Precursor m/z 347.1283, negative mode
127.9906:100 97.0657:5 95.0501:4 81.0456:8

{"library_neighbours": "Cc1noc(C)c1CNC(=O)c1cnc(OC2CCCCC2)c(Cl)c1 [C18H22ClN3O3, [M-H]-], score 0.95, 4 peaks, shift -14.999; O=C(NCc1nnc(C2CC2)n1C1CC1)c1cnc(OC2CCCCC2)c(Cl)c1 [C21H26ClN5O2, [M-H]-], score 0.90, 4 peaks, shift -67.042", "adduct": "[M-H]-", "neutral_mass": "348.1353", "candidate_formulas": "C17H21ClN4O2 (+0.8 ppm), C12H26F2N2O3S2 (+0.8 ppm), C23H21FS (+2.2 ppm), C15H17FN6O3 (+2.8 ppm), C18H16N6O2 (+6.0 ppm); 82 CHNOPSFCl formulas within 10 ppm", "formula": "C17H21ClN4O2", "fragments": "127.9906 C5H3ClNO-, 97.0657 C6H9O-, 81.0456 C4H5N2-", "smiles": "Cc1[nH]ncc1CNC(=O)c1cnc(OC2CCCCC2)c(Cl)c1", "instrument": "Bruker timsTOF Pro 2", "collision_energy": "40 eV", "ccs": "195.7"}
